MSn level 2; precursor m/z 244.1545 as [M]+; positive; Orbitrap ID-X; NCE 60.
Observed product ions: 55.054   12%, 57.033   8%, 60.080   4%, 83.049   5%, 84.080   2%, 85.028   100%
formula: C12H22NO4+
smiles: CC=C(C)C(=O)OC(CC(=O)O)C[N+](C)(C)C
name: Tigloyl-L-carnitine (chloride)
